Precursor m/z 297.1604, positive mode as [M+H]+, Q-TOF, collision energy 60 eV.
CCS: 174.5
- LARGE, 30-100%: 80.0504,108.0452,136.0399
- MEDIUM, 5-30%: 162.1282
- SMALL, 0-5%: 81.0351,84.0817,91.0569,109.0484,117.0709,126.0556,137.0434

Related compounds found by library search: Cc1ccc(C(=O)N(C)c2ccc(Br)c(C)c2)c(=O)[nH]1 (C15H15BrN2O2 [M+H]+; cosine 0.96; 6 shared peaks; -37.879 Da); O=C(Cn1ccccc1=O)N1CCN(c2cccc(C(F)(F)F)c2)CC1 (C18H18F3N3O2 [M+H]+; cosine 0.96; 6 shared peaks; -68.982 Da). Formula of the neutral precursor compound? C18H20N2O2. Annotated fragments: 162.1282 C11H16N+; 136.0399 C7H6NO2+; 108.0452 C6H6NO+; 80.0504 C5H6N+. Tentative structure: Cc1ccc(C(=O)N2CCC(c3ccccc3)CC2)c(=O)[nH]1. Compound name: 6-methyl-3-(4-phenylpiperidine-1-carbonyl)-1,2-dihydropyridin-2-one.
